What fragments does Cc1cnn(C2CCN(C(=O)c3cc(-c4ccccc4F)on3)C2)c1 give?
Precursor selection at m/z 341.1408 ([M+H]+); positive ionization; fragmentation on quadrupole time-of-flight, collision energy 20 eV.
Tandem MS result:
83.061 2 C4H7N2+
96.045 4 C5H6NO+
123.024 2
135.092 4 C8H11N2+
178.098 51
190.031 5 C10H5FNO2+
259.088 52 C14H12FN2O2+
341.142 100 C18H18FN4O2+
CCS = 181.5
